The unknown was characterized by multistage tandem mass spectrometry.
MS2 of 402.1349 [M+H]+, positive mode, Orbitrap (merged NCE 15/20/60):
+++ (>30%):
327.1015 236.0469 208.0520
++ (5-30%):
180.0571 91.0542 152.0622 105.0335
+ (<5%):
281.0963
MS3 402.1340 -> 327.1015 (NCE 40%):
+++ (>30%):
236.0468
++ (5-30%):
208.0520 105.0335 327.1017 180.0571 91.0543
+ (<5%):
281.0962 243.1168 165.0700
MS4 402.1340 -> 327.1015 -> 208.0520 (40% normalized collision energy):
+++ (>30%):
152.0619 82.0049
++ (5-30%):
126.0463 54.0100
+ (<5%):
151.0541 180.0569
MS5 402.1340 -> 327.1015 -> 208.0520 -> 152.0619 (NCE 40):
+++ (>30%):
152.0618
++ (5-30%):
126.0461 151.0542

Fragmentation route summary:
C24H20NO5+ -(C2H5NO2)-> C22H15O3+ -(C8H7O)-> C14H8O2+ -(C2O2)-> C12H8+
formula: C24H19NO5
smiles: O=C(O)CNC(=O)c1c(-c2ccccc2)oc2ccc(OCc3ccccc3)cc12
